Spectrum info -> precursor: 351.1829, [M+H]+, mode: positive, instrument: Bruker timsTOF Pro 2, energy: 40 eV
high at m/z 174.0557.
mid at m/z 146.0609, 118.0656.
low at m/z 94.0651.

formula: C20H22N4O2
smiles: O=C1CCc2cc(C(=O)N3CCN(Cc4cccnc4)CC3)ccc2N1
name: 6-{4-[(pyridin-3-yl)methyl]piperazine-1-carbonyl}-1,2,3,4-tetrahydroquinolin-2-one
